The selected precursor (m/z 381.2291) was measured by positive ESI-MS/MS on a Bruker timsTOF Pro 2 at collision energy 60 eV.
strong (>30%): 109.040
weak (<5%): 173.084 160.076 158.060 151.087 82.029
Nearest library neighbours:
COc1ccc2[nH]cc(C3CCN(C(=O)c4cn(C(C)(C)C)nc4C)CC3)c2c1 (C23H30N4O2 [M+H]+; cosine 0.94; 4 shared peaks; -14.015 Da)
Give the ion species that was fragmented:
[M+H]+
Neutral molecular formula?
C22H28N4O2
Precursor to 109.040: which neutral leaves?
C17H24N2O
Write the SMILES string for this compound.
COc1ccc2[nH]cc(C3CCN(C(=O)c4cnn(C(C)C)c4C)CC3)c2c1
